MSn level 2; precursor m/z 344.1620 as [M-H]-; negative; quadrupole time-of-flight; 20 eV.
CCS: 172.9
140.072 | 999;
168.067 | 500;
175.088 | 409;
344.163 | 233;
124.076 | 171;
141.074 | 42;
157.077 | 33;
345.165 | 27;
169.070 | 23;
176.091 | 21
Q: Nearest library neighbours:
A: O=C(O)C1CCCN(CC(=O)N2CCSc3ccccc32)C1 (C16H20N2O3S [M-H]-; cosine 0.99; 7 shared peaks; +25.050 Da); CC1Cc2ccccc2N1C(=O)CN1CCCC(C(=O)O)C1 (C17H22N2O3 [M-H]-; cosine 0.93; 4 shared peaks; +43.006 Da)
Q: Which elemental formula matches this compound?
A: C18H23N3O4
Q: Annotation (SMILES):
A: CC1(C)C(=O)Nc2ccccc2N1C(=O)CN1CCCC(C(=O)O)C1
